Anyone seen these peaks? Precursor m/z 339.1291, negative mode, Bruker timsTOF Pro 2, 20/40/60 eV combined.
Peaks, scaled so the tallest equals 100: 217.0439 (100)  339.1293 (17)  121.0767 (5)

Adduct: [M-H]-
Neutral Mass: 340.1358
Candidate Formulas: C18H20N4OS (+1.7 ppm), C9H20F4N4O5 (-1.8 ppm), C12H22F2N4O3S (-5.0 ppm); 59 CHNOPSFCl formulas within 10 ppm
Formula: C18H20N4OS
Precursor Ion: C18H19N4OS-
Smiles: Cc1nc(-c2ccc(C(=O)NC(c3ncc[nH]3)C(C)C)cc2)cs1
Name: N-[(1S)-1-(1H-imidazol-2-yl)-2-methylpropyl]-4-(2-methyl-1,3-thiazol-4-yl)benzamide
